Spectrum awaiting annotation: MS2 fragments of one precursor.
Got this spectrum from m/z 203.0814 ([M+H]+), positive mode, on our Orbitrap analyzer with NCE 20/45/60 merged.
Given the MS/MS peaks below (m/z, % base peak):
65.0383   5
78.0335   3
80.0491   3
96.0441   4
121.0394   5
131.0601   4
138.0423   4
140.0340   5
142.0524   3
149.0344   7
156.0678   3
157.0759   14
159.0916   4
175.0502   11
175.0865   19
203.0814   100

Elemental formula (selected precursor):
C11H11N2O2+
Which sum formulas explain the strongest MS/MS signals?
175.0865 C10H11N2O+; 175.0502 C9H7N2O2+; 159.0916 C10H11N2+; 157.0759 C10H9N2+; 131.0601 C8H7N2+
So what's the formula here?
C11H10N2O2
RDBE:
8
Which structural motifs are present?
carboxylic acid; pyridine; imidazole
Q: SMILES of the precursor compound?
O=C(O)c1ccc2nc(C3CC3)cn2c1
